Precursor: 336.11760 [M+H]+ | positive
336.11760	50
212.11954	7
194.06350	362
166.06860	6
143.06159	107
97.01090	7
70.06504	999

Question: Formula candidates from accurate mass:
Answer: C16H18FN3O2S (-0.2 ppm), C9H21ClF2N5O2P (+4.1 ppm), C15H17N3O6 (-4.2 ppm), C11H13F4N7O (-4.3 ppm); 32 CHNOPSFCl formulas within 5 ppm
Question: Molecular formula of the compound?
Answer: C16H18FN3O2S
Question: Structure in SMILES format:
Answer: s1ccc(CC(=O)N2CCC(Oc3ncnc(CC)c3F)C2)c1
Question: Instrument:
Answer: Orbitrap ID-X
Question: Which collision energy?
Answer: NCE 20%
